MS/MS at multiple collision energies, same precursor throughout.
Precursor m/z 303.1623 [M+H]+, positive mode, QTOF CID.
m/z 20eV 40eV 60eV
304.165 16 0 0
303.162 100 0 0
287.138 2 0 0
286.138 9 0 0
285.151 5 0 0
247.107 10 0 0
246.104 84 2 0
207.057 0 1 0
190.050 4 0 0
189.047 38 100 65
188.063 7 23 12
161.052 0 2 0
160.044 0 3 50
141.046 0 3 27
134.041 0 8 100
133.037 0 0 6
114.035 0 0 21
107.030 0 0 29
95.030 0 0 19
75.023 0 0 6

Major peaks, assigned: 246.104 C13H13FN3O+, 189.047 C10H6FN2O+, 188.063 C10H7FN3+, 160.044 C9H5FN2+, 95.030 C6H4F+. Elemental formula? C16H19FN4O. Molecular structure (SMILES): CC1CN(C(=O)c2ccn(-c3ccccc3F)n2)CC(C)N1.
